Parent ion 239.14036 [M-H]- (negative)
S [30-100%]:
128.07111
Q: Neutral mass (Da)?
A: 240.1474
Q: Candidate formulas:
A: C12H20N2O3 (+1.0 ppm), C10H22F2N2S (+1.9 ppm), C9H21FN2O4 (-3.7 ppm), C7H21ClN6O (+4.6 ppm)
Q: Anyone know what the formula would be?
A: C12H20N2O3
Q: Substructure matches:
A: carboxylic acid, urea, piperidine
Q: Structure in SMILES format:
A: O=C(O)C1CCCN(C(=O)NC2CCCC2)C1
Q: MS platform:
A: Orbitrap ID-X
Q: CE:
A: NCE 60
